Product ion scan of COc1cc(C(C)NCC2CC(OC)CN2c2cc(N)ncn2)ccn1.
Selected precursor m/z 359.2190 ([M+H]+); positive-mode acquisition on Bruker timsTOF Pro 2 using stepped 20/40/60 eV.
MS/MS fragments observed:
tall, 30-100%:
207.125, 359.220
medium, 5-30%:
135.067, 148.088, 175.099, 180.114
short, 0-5%:
81.046, 82.066, 108.057, 123.067, 131.061, 151.062, 166.086
